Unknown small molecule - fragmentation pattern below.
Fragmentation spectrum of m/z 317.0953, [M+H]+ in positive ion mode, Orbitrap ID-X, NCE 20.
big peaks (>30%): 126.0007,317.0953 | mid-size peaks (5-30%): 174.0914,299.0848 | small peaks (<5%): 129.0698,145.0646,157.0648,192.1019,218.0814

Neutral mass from [M+H]+: 317.0953 - 1.0073 = 316.0880 Da.
How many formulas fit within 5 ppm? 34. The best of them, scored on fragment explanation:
C16H16N2O3S -0.4 ppm, 100%
C11H17ClN6OS +2.3 ppm, 92%
C13H17FN2O4S -4.1 ppm, 94%
C9H13FN8O2S +4.4 ppm, 94%
C16H16N2O3S explains the most fragment signal, so it is taken as the formula (-0.4 ppm, 10 rings plus double bonds).
The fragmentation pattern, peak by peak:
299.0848 C16H15N2O2S+, loss of water (H2O)
174.0914 C11H12NO+, loss of C5H5NO2S
129.0698 C10H9+, loss of C6H8N2O3S
126.0007 C5H4NOS+, loss of C11H13NO2
These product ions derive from Cc1ncsc1C(=O)N1CC(C(=O)O)C(c2ccccc2)C1, molecular formula C16H16N2O3S.
